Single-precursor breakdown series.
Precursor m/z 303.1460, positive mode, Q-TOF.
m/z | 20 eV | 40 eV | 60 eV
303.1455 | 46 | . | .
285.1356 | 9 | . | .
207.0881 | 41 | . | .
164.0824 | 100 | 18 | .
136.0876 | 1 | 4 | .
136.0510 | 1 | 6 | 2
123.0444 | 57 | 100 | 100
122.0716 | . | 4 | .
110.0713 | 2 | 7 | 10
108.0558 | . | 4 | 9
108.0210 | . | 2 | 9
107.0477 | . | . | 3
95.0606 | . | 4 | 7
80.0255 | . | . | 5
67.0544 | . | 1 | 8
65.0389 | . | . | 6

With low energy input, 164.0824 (C8H10N3O+) is the prominent product ion; with high energy input, 123.0444 (C7H7O2+) is.
adduct	[M+H]+
fragments	207.0881 C9H11N4O2+, 164.0824 C8H10N3O+, 123.0444 C7H7O2+, 110.0713 C5H8N3+
formula	C15H18N4O3
smiles	CCc1ccc(C(=O)NC2CCN(c3cnn(C)c3)C2=O)o1
